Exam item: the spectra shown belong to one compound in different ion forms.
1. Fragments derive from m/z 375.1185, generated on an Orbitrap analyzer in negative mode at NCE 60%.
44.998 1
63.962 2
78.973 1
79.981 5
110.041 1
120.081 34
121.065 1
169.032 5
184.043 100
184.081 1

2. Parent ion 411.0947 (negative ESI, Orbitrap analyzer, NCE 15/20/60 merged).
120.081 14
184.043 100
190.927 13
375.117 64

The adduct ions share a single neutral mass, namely 376.1258 from 375.1185 as [M-H]-; 376.1253 from 411.0947 as [M+Cl]-.
- Determine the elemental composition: C19H21FN2O3S
- Assign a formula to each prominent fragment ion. from the [M+Cl]- precursor, 375.117 C19H20FN2O3S-
- Structure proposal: Cc1ccc(S(=O)(=O)NCC2CC(=O)N(c3ccc(F)cc3)C2)cc1C
